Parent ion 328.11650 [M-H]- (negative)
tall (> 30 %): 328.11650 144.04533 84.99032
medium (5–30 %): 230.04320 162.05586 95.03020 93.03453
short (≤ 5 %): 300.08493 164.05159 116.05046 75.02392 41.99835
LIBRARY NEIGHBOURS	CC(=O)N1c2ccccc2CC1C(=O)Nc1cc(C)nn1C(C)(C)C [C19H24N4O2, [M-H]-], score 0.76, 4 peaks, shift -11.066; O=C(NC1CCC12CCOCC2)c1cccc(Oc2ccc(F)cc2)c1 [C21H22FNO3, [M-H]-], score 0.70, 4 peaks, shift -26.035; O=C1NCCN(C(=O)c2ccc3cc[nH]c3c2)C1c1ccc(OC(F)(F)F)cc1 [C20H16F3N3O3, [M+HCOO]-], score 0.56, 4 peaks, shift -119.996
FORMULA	C16H18F3NO3
PRECURSOR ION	C16H17F3NO3-
GROUPS	amide; benzene ring; trifluoromethyl
SMILES	c1c(OC(F)(F)F)cccc1C(=O)NC1CCC12CCOCC2
INSTRUMENT	Orbitrap ID-X, MSn scans merged into one pseudo-MS2
COLLISION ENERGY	stepped or merged NCE 20/40/45/60
